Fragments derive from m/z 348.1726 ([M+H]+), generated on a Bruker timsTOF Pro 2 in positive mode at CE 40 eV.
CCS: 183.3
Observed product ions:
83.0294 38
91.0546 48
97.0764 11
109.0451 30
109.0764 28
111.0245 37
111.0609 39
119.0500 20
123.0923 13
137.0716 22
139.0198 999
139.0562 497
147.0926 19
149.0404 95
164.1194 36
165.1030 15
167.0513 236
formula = C18H22FN3O3
smiles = O1CCC(NC(=O)c2cccc(F)c2OCC)C1c1cnn(C)c1C
